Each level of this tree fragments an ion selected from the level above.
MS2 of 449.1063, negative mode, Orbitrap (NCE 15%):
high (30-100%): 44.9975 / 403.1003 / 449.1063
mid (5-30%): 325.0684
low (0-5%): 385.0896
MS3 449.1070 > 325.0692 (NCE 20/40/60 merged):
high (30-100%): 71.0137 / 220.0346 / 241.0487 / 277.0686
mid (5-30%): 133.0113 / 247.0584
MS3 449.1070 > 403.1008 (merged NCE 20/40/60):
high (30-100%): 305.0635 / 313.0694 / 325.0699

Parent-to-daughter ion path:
C22H22FO7S- -(CH2O2)-> C21H20FO5S-
ADDUCT	[M+HCOO]-
FORMULA	C21H21FO5S
CLASS	Organic oxygen compounds > Organooxygen compounds > Carbohydrates and carbohydrate conjugates
SMILES	OCC1OC(c2ccc(F)c(Cc3cc4ccccc4s3)c2)C(O)C(O)C1O
NAME	Ipragliflozin
